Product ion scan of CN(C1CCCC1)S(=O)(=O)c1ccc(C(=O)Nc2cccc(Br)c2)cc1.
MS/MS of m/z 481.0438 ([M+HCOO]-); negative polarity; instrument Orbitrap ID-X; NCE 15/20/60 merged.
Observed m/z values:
# High (> 30 %)
272.9795 / 435.0386 [C19H20BrN2O3S-] / 78.9183 [Br-]
# Mid (5–30 %)
197.9556 [C7H5BrNO-] / 139.9933 [C6H4O2S-]
# Low (≤ 5 %)
170.0279 [C7H8NO2S-] / 162.0591 [C6H12NO2S-] / 63.9619 [O2S-] / 135.0080
